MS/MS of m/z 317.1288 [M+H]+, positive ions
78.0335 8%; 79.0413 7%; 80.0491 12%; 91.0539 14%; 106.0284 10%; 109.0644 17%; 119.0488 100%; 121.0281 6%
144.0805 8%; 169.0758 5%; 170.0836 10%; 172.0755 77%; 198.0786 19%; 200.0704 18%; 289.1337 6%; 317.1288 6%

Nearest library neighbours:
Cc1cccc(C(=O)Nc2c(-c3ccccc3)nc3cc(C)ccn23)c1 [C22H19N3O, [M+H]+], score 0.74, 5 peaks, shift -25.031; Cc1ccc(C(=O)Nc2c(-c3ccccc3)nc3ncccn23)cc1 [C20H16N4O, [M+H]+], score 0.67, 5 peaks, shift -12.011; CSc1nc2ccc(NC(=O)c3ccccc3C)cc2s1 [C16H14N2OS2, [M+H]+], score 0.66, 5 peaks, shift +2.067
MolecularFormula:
C20H16N2O2
Which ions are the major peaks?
198.0786 C12H10N2O+; 170.0836 C11H10N2+; 119.0488 C8H7O+; 106.0284 C6H4NO+; 91.0539 C7H7+; 80.0491 C5H6N+; 79.0413 C5H5N+; 78.0335 C5H4N+
RDBE:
14
Candidate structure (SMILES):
Cc1cccc(C(=O)Nc2ccc(C(=O)c3ccncc3)cc2)c1
Common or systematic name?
N-(4-isonicotinoylphenyl)-3-methylbenzamide
Which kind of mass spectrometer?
Orbitrap ID-X
Collision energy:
60% (normalized)
